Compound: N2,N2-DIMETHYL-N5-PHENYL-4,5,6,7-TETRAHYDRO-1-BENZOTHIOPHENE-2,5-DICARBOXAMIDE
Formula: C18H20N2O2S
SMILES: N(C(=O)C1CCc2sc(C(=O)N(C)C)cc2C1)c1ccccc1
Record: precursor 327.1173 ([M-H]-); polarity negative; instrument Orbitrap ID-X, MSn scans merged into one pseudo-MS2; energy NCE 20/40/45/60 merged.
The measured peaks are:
strong (>30%): 92.050 [C6H6N-] 135.027 [C8H7S-] 208.080 [C11H14NOS-] 327.118 [C18H19N2O2S-]
medium (5-30%): 163.022 [C9H7OS-] 164.030 [C9H8OS-] 234.059 [C12H12NO2S-]
